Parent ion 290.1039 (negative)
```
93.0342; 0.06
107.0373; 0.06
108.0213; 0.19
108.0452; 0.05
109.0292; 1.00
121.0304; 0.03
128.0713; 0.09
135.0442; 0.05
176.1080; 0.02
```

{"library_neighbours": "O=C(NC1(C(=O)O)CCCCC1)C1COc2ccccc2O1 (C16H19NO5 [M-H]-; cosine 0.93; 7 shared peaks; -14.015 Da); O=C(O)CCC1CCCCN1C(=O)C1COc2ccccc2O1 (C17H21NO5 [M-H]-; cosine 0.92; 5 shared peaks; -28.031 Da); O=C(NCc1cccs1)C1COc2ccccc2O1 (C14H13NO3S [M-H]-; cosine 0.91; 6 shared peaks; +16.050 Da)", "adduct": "[M-H]-", "candidate_formulas": "C7H19ClFN5O4 (+0.7 ppm), C11H13F4N5 (+1.6 ppm), C15H17NO5 (+1.7 ppm), C10H17F4NO4 (+6.2 ppm), C15H18ClN3O (-9.1 ppm); 27 CHNOPSFCl formulas within 10 ppm", "formula": "C15H17NO5", "precursor_ion": "C15H16NO5-", "fragments": "135.0442 C8H7O2-, 128.0713 C6H10NO2-, 109.0292 C6H5O2-, 108.0452 C6H6NO-, 108.0213 C6H4O2-, 107.0373 C6H5NO-, 93.0342 C6H5O-", "smiles": "CC(NC(=O)C1COc2ccccc2O1)(C(=O)O)C1CC1", "instrument": "Bruker timsTOF Pro 2", "collision_energy": "40 eV", "ccs": "170.3"}
